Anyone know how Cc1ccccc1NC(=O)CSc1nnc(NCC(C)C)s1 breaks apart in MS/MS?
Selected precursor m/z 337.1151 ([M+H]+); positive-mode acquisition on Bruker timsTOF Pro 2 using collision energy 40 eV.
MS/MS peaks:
98.0355:41 116.0533:100 118.0657:17[C8H8N+] 120.0812:20[C8H10N+] 126.1031:54 146.0604:52[C9H8NO+] 154.0980:85 230.0426:32[C8H12N3OS2+]
Collision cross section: 184.9
